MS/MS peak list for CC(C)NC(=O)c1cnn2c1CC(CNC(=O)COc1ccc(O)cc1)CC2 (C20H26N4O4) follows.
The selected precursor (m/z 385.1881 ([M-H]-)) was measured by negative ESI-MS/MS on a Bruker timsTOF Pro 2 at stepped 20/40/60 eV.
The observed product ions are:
108.022:403; 122.038:399; 123.045:543; 149.025:108; 218.130:95; 277.167:75; 385.189:999
CCS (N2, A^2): 186.9
